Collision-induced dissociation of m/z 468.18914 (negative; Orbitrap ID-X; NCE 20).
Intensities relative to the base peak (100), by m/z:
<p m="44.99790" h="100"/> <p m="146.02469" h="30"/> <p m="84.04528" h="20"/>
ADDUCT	[M+HCOO]-
NEUTRAL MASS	423.1907
FORMULA	C22H25N5O4
FRAGMENTS	146.02469 C8H4NO2-, 84.04528 C4H6NO-
RDBE	13
GROUPS	amide; lactam; imide; benzene ring; imidazole
SMILES	CN1C(=O)CC(CNC(=O)CCCN2C(=O)c3ccccc3C2=O)C1c1nccn1C
